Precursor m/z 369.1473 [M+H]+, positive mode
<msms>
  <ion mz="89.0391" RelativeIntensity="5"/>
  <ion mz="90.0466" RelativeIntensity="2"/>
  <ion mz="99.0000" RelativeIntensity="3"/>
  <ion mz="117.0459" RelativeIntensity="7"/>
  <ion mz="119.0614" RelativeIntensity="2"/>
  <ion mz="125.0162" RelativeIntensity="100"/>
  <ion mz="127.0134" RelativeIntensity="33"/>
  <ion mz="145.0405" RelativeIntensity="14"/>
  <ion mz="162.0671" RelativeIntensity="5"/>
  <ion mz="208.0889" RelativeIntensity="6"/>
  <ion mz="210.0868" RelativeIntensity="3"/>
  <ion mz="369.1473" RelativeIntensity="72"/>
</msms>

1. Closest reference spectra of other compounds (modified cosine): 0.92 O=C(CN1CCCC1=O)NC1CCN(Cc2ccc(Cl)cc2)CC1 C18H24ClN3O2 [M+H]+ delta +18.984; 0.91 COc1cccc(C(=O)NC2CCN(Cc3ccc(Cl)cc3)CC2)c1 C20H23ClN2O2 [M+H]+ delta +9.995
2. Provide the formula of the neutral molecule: C20H21ClN4O
3. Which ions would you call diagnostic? 125.0162 = chlorobenzyl
4. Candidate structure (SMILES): O=C(NC1CCN(Cc2ccc(Cl)cc2)CC1)c1ccc2nccn2c1
5. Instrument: Bruker timsTOF Pro 2
6. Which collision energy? stepped 20/40/60 eV
7. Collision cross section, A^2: 193.3
